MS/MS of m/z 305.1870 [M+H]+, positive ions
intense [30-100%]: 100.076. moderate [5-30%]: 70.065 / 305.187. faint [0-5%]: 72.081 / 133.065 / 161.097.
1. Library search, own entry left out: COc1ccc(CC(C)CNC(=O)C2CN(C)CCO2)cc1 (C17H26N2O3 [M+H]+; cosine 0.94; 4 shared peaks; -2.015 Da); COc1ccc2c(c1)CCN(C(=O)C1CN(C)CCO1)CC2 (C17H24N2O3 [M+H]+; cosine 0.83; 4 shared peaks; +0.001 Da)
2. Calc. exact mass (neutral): 304.1787
3. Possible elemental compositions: C15H29O4P (-2.0 ppm), C17H24N2O3 (+3.4 ppm), C15H26F2N2S (+4.1 ppm), C12H25ClN6O (+6.2 ppm), C17H27ClF2 (+9.2 ppm); 17 CHNOPSFCl formulas within 10 ppm
4. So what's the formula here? C17H24N2O3
5. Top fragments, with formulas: 100.076 C5H10NO+, 72.081 C4H10N+, 70.065 C4H8N+
6. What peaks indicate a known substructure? 100.076 = methylene-morpholinium
7. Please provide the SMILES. COc1cccc(C2(CNC(=O)C3COCCN3C)CC2)c1
8. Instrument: Bruker timsTOF Pro 2
9. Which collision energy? stepped 20/40/60 eV
10. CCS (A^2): 174.2
